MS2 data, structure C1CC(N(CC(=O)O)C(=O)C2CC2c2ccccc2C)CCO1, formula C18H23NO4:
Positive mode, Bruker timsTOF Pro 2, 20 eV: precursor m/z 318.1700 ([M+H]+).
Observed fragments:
abundant [30-100%] at m/z 159.081.
less abundant [5-30%] at m/z 131.086 141.070 160.097.
low abundance [0-5%] at m/z 114.092 144.057 318.170.
CCS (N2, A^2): 174.3
